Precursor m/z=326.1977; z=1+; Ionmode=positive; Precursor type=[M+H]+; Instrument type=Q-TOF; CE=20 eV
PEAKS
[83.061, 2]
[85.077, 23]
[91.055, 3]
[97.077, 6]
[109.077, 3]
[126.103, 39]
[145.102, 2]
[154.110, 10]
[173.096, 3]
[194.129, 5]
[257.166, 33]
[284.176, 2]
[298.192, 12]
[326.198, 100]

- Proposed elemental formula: C18H23N5O
- Give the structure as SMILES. NC1CN(C(=O)CC2CC(c3ccccc3)C2)CC1n1ccnn1
